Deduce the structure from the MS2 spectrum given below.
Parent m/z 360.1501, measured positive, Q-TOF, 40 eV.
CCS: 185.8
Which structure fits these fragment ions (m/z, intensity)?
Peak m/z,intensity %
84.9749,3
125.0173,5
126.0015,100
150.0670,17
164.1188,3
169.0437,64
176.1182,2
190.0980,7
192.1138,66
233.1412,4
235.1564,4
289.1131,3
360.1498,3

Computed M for [M+H]+: 360.1501 - 1.0073 = 359.1428
69 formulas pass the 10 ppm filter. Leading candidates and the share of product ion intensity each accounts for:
C14H22FN5O3S +0.2 ppm, 100%
C15H26N3O3PS -1.2 ppm, 100%
C17H21N5O2S +3.4 ppm, 100%
C12H22ClN9S +5.8 ppm, 100%
Fragment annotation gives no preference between C17H21N5O2S and C12H22ClN9S; C17H21N5O2S is the formula (+3.4 ppm, RDBE 10).
Assigned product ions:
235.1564 C12H19N4O+, loss of C5H3NOS
233.1412 C12H17N4O+, loss of C5H5NOS
192.1138 C10H14N3O+, loss of C7H8N2OS
190.0980 C10H12N3O+, loss of C7H10N2OS
169.0437 C7H9N2OS+, loss of C10H13N3O
150.0670 C7H8N3O+, loss of C10H14N2OS
126.0015 C5H4NOS+, loss of C12H18N4O
125.0173 C5H5N2S+, loss of C12H17N3O2
Product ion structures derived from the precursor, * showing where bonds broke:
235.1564 *N1CCOC(c2ccnc(N3CCCC3)n2)C1
233.1412 *N1CCOC(c2ccnc(N3CCCC3)n2)C1
126.0015 *C(=O)c1csnc1C
Result: 4-(3-methyl-1,2-thiazole-4-carbonyl)-2-[2-(pyrrolidin-1-yl)pyrimidin-4-yl]morpholine | C17H21N5O2S | Cc1nscc1C(=O)N1CCOC(c2ccnc(N3CCCC3)n2)C1
Caveat: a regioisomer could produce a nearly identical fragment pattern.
